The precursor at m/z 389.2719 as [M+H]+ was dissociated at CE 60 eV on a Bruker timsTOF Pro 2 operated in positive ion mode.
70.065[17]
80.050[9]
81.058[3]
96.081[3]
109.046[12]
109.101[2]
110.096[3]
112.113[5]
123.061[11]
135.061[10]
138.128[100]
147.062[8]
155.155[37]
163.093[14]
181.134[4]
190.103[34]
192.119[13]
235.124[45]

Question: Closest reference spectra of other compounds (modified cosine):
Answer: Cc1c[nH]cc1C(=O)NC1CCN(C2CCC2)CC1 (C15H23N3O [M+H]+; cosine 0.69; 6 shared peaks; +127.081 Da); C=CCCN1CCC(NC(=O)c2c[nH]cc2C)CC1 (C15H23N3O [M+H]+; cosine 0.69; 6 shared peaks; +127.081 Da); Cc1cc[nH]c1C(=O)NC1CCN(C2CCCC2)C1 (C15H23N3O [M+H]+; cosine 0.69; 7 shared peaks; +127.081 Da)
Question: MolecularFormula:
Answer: C22H33FN4O
Question: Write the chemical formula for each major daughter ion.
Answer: 235.124 C13H16FN2O+; 155.155 C9H19N2+; 138.128 C9H16N+
Question: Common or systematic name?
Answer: rac-N-{[(3R,4R)-4-(4-fluorophenyl)piperidin-3-yl]methyl}-3,9-diazaspiro[5.5]undecane-3-carboxamide
Question: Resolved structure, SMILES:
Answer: O=C(NCC1CNCCC1c1ccc(F)cc1)N1CCC2(CCNCC2)CC1
